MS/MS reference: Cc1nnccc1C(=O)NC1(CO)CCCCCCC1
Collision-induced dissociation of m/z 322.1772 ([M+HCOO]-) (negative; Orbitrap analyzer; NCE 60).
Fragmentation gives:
| M/Z | RelativeIntensity | label |
| :-: | :-: | :-: |
| 41.998 | 29 | CNO- |
| 44.998 | 10 |  |
| 65.039 | 3 | C5H5- |
| 93.045 | 100 | C5H5N2- |
